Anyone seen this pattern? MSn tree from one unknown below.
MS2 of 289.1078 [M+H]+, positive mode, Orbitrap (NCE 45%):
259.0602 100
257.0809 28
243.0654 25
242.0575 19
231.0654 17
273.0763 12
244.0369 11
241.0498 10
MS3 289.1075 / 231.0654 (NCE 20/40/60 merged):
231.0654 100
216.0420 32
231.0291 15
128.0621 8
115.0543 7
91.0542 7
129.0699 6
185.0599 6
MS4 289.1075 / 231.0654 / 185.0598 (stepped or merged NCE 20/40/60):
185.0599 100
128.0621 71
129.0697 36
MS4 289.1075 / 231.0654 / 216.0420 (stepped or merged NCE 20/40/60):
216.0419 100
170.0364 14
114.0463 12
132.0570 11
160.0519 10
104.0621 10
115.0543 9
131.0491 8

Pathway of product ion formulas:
C16H17O5+, minus C3H6O gives C13H11O4+, minus CH2O2 gives C12H9O2+
C16H17O5+, minus C3H6O gives C13H11O4+, minus CH3 gives C12H8O4+
Suggest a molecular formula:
C16H16O5
Natural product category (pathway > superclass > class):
Shikimates and Phenylpropanoids / Coumarins
In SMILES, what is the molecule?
COc1c2c(c(OC)c3oc(=O)ccc13)OC(C)(C)C=C2
What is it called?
Racemosin
